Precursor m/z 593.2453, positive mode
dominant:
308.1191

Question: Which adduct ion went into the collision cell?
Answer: [2M+Na]+
Question: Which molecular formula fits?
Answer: C16H16FN3O
Question: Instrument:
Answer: Bruker timsTOF Pro 2
Question: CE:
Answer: 20/40/60 eV combined
Question: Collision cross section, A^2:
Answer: 243.0
